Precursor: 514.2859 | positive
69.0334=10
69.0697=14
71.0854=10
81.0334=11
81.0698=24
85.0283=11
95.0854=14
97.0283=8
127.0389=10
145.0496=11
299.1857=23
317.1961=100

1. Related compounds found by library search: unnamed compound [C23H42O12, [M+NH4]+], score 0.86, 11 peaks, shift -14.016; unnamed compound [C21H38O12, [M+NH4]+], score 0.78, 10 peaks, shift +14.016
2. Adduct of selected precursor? [M+NH4]+
3. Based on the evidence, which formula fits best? C22H40O12
4. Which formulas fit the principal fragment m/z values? 317.1961 C16H29O6+; 299.1857 C16H27O5+; 81.0698 C6H9+
5. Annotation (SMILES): OCC1OC(OC2OC(COC(=O)CCCCCCC(C)C)C(O)C(O)C2O)C(O)C(O)C1O
6. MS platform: Orbitrap ID-X, MSn scans merged into one pseudo-MS2
7. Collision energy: stepped or merged NCE 15/20/40/60
